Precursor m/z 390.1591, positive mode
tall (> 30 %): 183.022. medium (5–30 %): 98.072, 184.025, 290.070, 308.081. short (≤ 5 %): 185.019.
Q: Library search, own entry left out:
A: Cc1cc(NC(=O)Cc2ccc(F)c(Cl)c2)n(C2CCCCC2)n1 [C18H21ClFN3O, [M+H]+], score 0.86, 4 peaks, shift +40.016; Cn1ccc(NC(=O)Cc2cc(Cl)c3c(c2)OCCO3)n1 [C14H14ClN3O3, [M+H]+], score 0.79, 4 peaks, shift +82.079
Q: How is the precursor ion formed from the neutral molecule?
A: [M+H]+
Q: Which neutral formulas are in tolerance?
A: C20H24ClN3O3 (+3.1 ppm), C12H29Cl2N7OS (-3.4 ppm), C14H25ClN7O2P (+5.7 ppm), C15H27N5O3S2 (-9.5 ppm); 104 CHNOPSFCl formulas within 10 ppm
Q: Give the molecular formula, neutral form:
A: C20H24ClN3O3
Q: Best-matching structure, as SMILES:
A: C1CCCC(n2cc(C)c(NC(=O)Cc3cc(Cl)c4c(c3)OCCO4)n2)C1
Q: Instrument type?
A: Bruker timsTOF Pro 2
Q: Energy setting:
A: 40 eV
Q: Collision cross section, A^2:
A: 192.4
